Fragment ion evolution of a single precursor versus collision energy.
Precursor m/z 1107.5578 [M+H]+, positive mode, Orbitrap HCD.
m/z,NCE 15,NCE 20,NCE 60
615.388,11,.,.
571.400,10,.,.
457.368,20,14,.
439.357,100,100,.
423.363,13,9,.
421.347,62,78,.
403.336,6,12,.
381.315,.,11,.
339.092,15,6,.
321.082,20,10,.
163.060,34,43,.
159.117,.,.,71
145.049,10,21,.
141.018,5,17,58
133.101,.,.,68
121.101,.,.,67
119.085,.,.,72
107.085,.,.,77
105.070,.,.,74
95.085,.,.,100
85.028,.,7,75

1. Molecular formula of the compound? C53H86O24
2. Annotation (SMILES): CC1(C)CC2C3=CCC4C5(C)CCC(OC6OC(C(=O)O)C(O)C(O)C6OC6OC(CO)C(O)C(O)C6O)C(C)(CO)C5CCC4(C)C3(C)CCC2(C)C(OC2OCC(O)C(OC3OC(CO)C(O)C(O)C3O)C2O)C1O
